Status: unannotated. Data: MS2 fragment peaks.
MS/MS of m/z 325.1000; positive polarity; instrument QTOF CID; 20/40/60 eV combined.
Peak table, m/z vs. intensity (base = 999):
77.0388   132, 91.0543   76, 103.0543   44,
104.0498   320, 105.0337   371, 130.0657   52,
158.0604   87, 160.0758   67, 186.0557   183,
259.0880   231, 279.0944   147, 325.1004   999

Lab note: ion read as [M+H]+, so M = 325.1000 - 1.0073 = 324.0927 Da.
Mass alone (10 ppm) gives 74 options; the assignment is C15H14F2N2O4, error +1.7 ppm, RDBE 9.
Annotated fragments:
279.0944 C14H13F2N2O2+, loss of formic acid (or H2O + CO) (CH2O2)
259.0880 C14H12FN2O2+, loss of CH3FO2
160.0758 C10H10NO+, loss of C5H5F2NO3
158.0604 C10H8NO+, loss of C5H7F2NO3
130.0657 C9H8N+, loss of C6H7F2NO4
77.0388 C6H5+, loss of C9H10F2N2O4; phenyl
Structural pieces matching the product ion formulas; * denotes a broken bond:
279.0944 *C(CC(F)F)NC(=O)c1oc(-c2ccccc2)nc1C
160.0758 *c1oc(-c2ccccc2)nc1C
158.0604 *c1oc(-c2ccccc2)nc1C
77.0388 *c1ccccc1
The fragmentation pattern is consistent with Cc1nc(-c2ccccc2)oc1C(=O)NC(CC(F)F)C(=O)O, formula C15H14F2N2O4.
